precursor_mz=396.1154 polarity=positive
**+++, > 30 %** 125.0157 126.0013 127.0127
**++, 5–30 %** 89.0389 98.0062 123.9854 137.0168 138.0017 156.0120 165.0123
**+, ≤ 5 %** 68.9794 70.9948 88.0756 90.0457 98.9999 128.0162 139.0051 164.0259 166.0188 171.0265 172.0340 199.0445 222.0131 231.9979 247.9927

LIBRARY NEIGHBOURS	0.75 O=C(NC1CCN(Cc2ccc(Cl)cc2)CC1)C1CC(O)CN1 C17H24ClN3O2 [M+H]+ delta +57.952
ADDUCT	[M+H]+
FORMULA	C18H22ClN3O3S
DIAGNOSTIC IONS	125.0157 = chlorobenzyl
GROUPS	amide, methoxy, tertiary amine, benzene ring, morpholine, thiazole, aryl chloride
SMILES	COCc1ncsc1C(=O)NCC(c1ccc(Cl)cc1)N1CCOCC1
INSTRUMENT	Bruker timsTOF Pro 2
COLLISION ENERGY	60 eV
CCS	192.1
